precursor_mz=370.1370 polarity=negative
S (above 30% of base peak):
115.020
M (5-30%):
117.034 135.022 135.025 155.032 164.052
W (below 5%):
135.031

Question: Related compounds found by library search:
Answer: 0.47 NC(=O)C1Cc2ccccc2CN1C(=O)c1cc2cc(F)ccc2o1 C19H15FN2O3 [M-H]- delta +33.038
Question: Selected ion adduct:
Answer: [M-H]-
Question: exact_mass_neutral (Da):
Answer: 371.1457
Question: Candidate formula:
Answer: C17H20F3N3O3
Question: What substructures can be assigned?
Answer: urea; benzene ring; trifluoromethyl
Question: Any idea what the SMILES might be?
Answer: c1cc(CNC(=O)N(C)Cc2c(C)noc2C)cc(OCC(F)(F)F)c1
Question: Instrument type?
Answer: Bruker timsTOF Pro 2
Question: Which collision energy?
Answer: 60 eV
Question: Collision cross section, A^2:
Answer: 186.7
